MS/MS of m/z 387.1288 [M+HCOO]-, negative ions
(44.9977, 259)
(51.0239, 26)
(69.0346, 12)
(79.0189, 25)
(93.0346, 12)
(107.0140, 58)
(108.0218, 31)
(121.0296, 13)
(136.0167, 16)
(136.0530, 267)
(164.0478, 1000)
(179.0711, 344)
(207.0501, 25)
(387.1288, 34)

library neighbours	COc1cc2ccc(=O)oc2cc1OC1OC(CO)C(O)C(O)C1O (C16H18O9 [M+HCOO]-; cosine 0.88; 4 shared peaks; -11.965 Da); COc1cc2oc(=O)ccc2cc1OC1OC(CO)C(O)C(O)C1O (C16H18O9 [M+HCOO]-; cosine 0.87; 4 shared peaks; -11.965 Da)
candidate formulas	C10H23FN6O2S2 (-0.6 ppm), C17H23FO4S (+1.4 ppm), C16H22O8 (-2.5 ppm), C12H24ClFN4O2S (+3.9 ppm), C12H19ClN8O2 (-4.0 ppm); 35 CHNOPSFCl formulas within 5 ppm
formula	C16H22O8
precursor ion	C17H23O10-
fragments	179.0711 C10H11O3-, 164.0478 C9H8O3-, 136.0530 C8H8O2-
class	Organic oxygen compounds / Organooxygen compounds
groups	ketone, alcohol, methoxy, glycoside, benzene ring
smiles	C(=O)(CC)c1ccc(OC2OC(CO)C(O)C(O)C2O)c(OC)c1
name	Praeroside
instrument	Orbitrap ID-X, MSn scans merged into one pseudo-MS2
collision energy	merged NCE 15/20/40/60
